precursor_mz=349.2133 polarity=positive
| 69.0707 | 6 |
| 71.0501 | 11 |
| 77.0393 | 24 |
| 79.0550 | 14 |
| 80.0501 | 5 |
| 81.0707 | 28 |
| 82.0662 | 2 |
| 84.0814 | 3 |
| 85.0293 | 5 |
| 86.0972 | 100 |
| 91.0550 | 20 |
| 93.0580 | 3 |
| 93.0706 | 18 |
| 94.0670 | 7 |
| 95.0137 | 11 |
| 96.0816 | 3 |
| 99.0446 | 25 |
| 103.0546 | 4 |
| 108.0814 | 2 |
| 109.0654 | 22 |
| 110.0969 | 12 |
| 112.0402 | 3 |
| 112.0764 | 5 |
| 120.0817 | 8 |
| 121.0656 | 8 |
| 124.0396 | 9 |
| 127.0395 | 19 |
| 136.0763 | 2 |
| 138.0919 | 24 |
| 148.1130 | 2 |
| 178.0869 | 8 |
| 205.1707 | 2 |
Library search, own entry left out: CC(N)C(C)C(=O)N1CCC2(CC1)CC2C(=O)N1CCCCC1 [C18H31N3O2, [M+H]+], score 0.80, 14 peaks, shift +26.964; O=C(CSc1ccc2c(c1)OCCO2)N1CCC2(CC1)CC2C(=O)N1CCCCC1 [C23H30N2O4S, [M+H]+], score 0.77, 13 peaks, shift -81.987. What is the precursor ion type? [M+H]+. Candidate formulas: C20H24N6 (-0.6 ppm), C19H34ClFS (+1.9 ppm), C19H28N2O4 (+3.2 ppm), C18H31F2O2P (+8.8 ppm); 30 CHNOPSFCl formulas within 10 ppm. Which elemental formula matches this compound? C19H28N2O4. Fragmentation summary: 99.0446 C5H7O2+; 86.0972 C5H12N+; 81.0707 C6H9+. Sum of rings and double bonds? 7. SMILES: COC(=O)C1CC1C(=O)N1CCC2(CC1)CC2C(=O)N1CCCCC1. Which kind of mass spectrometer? Bruker timsTOF Pro 2. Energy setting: 60 eV. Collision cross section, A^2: 183.6.
